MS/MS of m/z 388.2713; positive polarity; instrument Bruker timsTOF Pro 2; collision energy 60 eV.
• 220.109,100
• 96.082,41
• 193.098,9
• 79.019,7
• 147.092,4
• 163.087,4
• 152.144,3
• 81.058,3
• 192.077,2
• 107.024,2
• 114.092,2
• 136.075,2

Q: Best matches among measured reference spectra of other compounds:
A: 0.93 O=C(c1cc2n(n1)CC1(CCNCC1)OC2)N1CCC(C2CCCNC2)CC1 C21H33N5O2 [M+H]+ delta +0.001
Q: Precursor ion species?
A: [M+H]+
Q: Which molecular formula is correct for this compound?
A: C21H33N5O2
Q: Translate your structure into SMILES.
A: CC1(C)CNC1C1CCN(C(=O)c2cc3n(n2)CC2(CCNCC2)OC3)CC1
